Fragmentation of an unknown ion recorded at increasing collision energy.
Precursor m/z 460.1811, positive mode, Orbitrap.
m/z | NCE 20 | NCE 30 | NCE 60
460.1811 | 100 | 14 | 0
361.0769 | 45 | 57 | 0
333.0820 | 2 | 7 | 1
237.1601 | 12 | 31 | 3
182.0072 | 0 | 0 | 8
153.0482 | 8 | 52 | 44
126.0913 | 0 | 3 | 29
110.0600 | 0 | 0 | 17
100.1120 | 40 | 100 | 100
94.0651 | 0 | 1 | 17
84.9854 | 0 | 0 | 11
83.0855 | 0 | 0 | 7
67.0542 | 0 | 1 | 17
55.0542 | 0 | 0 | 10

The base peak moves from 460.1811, C22H27FN5O3S+, at the lowest energy to 100.1120, C6H14N+, at the highest.
adduct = [M+H]+
fragments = 361.0769 C16H14FN4O3S+, 237.1601 C13H21N2O2+, 126.0913 C7H12NO+, 110.0600 C6H8NO+, 100.1120 C6H14N+, 94.0651 C6H8N+, 84.9854 C2HN2S+, 67.0542 C5H7+
formula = C22H26FN5O3S
smiles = CC1CCN(C(=O)C2CCCN(C(=O)c3nnc(C(=O)Nc4ccc(F)cc4)s3)C2)CC1
